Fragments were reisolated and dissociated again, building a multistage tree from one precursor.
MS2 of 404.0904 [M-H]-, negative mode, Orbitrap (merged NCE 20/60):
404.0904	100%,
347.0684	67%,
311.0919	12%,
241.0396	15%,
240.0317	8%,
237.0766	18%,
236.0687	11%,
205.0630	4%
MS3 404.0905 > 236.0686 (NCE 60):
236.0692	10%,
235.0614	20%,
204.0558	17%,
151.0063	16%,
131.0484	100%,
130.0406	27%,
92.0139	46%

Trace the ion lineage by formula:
C21H15ClN5O2- -(C8H7ClNO)-> C13H8N4O-
formula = C21H16ClN5O2
smiles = CNC(=O)c1cc(C(=O)c2ccc3nc(Nc4ccc(Cl)cc4)[nH]c3c2)ccn1
name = 4-{2-[(4-CHLOROPHENYL)AMINO]-1H-1,3-BENZODIAZOLE-5-CARBONYL}-N-METHYLPYRIDINE-2-CARBOXAMIDE
